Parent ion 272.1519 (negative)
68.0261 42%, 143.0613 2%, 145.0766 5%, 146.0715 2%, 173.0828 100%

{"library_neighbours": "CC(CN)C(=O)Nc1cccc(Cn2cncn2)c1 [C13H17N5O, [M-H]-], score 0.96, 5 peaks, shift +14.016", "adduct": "[M-H]-", "formula": "C14H19N5O", "fragments": "173.0828 C9H9N4-, 145.0766 C9H9N2-, 68.0261 C2H2N3-", "smiles": "c1ccc(Cn2cncn2)cc1NC(=O)C(C)C(C)N", "name": "3-amino-2-methyl-N-{3-[(1H-1,2,4-triazol-1-yl)methyl]phenyl}butanamide", "instrument": "Bruker timsTOF Pro 2", "collision_energy": "40 eV", "ccs": "170.4"}
